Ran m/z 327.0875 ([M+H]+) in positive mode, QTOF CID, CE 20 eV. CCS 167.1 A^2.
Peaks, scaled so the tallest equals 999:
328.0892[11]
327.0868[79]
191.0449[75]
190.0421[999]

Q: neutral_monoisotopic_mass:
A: 326.0791
Q: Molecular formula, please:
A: C14H10F4N4O
Q: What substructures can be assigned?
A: amide, benzene ring, trifluoromethyl, aryl fluoride, alkyne
Q: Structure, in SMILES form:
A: C#CCN(CC(F)(F)F)C(=O)c1cnn(-c2ccc(F)cc2)n1
